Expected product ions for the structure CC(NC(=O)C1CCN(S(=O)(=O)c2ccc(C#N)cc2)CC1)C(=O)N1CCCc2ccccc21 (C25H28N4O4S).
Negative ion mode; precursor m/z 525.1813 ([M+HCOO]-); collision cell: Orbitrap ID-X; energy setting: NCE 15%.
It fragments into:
44.998(117), 282.125(88), 346.086(1000) "C16H16N3O4S-", 479.176(932) "C25H27N4O4S-"
